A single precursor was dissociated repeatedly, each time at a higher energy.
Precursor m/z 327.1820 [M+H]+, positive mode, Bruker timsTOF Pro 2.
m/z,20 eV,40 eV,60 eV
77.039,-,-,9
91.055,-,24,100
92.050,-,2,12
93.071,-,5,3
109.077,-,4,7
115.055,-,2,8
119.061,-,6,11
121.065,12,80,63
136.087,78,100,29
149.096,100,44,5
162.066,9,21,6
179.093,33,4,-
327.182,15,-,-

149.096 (C10H13O+) rules the low-energy spectrum, and 91.055 (C7H7+) rules the high-energy one.
Fragments: 179.093 C8H11N4O+, 162.066 C8H8N3O+, 149.096 C10H13O+, 136.087 C7H10N3+, 119.061 C7H7N2+, 91.055 C7H7+
Formula: C18H22N4O2
Smiles: COc1ccccc1C(C)(C)NC(=O)Nc1ccc(C2CC2)nn1
